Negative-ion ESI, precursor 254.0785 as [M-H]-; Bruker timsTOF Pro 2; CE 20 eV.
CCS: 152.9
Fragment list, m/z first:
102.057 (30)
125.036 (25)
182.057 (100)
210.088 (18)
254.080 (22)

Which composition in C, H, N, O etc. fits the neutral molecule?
C10H13N3O5
Groups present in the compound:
carboxylic acid; amide; pyrimidine
Molecular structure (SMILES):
CN(C(=O)c1c[nH]c(=O)n(C)c1=O)C(C)C(=O)O
Compound:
2-[N-methyl-1-(3-methyl-2,4-dioxo-1,2,3,4-tetrahydropyrimidin-5-yl)formamido]propanoic acid
